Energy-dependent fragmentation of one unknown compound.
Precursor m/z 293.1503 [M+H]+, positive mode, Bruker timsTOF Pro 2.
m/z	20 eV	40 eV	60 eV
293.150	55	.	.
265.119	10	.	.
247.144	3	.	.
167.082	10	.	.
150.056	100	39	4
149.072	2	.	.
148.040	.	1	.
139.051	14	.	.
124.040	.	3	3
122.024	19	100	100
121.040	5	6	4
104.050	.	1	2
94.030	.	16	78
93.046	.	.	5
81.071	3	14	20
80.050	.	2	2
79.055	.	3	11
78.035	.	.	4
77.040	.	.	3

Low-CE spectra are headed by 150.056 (C8H8NO2+); high-CE spectra are headed by 122.024 (C6H4NO2+).
- Main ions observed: 167.082 C8H11N2O2+, 150.056 C8H8NO2+, 139.051 C6H7N2O2+, 122.024 C6H4NO2+, 94.030 C5H4NO+, 81.071 C6H9+, 79.055 C6H7+
- Formula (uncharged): C15H20N2O4
- Any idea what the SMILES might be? CCOc1ncccc1C(=O)NC1CCC(C(=O)O)CC1
- Compound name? 4-(2-ethoxypyridine-3-amido)cyclohexane-1-carboxylic acid
